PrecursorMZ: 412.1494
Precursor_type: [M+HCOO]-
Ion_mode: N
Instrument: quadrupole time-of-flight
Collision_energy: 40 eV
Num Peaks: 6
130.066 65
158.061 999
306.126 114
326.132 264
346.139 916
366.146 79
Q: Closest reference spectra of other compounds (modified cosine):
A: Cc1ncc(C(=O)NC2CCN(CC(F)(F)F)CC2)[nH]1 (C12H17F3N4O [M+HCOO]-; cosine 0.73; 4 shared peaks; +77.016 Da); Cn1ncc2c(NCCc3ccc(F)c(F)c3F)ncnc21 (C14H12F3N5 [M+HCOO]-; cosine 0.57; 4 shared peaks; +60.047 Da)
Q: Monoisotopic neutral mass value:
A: 367.1508
Q: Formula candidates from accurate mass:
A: C18H20F3N3O2 (+1.2 ppm), C10H24F3N5O4S (+3.0 ppm), C15H21N5O6 (+5.5 ppm), C15H24F3N3O2S (-8.0 ppm); 77 CHNOPSFCl formulas within 10 ppm
Q: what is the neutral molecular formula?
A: C18H20F3N3O2
Q: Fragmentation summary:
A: 366.146 C18H19F3N3O2-, 158.061 C10H8NO-, 130.066 C9H8N-
Q: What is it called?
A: 2-methyl-1-oxo-N-[1-(2,2,2-trifluoroethyl)piperidin-3-yl]-1,2-dihydroisoquinoline-4-carboxamide
Q: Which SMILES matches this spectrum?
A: Cn1cc(C(=O)NC2CCCN(CC(F)(F)F)C2)c2ccccc2c1=O
